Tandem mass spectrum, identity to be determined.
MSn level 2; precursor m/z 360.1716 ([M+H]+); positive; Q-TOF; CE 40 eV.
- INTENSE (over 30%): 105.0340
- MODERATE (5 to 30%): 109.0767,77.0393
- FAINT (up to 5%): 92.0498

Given [M+H]+, one obtains M = 360.1716 - 1.0073 = 359.1643 Da.
66 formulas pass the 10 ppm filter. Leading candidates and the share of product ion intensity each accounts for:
C17H24F3N3S +0.1 ppm, 100%
C16H27Cl2N5 -0.1 ppm, 100%
C15H21N9S +0.7 ppm, 100%
C22H21N3O2 +2.6 ppm, 100%
C17H22ClN7 +5.0 ppm, 100%
Fragment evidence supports C22H21N3O2 and C16H27Cl2N5 equally; accepted formula C22H21N3O2 at +2.6 ppm with RDBE 14.
Which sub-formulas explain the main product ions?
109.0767 C6H9N2+, loss of C16H13NO2
105.0340 C7H5O+, loss of C15H17N3O; benzoyl
77.0393 C6H5+, loss of C16H17N3O2; phenyl
Which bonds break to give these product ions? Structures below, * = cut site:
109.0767 *NCc1cccnc1
105.0340 *C(=O)c1ccccc1
Spectrum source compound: O=C(NC(Cc1ccccc1)C(=O)NCc1cccnc1)c1ccccc1, C22H21N3O2.
